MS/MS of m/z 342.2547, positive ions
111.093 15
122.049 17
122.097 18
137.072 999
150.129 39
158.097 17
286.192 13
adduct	[M+H]+
formula	C21H31N3O
fragments	150.129 C10H16N+; 137.072 C7H9N2O+
name	1-tert-butyl-N-(2,6-diethylphenyl)-5-(propan-2-yl)-1H-pyrazole-3-carboxamide
smiles	CCc1cccc(CC)c1NC(=O)c1cc(C(C)C)n(C(C)(C)C)n1
instrument	Bruker timsTOF Pro 2
collision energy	40 eV
ccs	190.6
